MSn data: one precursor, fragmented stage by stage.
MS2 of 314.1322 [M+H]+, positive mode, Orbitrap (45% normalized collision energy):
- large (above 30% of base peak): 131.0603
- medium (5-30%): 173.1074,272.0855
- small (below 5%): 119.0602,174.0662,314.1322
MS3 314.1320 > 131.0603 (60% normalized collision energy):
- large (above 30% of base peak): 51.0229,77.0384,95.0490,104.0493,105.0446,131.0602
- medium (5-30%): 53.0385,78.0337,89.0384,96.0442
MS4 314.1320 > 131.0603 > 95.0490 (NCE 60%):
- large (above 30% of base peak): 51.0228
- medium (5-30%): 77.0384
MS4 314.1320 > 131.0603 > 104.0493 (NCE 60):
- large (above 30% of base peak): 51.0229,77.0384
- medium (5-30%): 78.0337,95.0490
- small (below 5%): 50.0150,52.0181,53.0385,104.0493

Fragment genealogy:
C17H20N3OS+ -(C9H13NOS)-> C8H7N2+ -(CHN)-> C7H6N+
Identify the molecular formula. C17H19N3OS. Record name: N-{[1-(PROPAN-2-YL)-1H-1,3-BENZODIAZOL-5-YL]METHYL}-2-(THIOPHEN-3-YL)ACETAMIDE. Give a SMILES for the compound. CC(C)n1cnc2cc(CNC(=O)Cc3ccsc3)ccc21.
